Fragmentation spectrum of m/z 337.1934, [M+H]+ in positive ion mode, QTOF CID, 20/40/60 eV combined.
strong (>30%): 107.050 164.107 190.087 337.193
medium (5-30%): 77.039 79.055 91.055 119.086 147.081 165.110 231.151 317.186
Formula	C18H25FN2O3
Neutral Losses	FH (hydrogen fluoride) to 317.186
Smiles	CC1CN(C(=O)NCC2(CF)CCOCC2)Cc2ccccc2O1
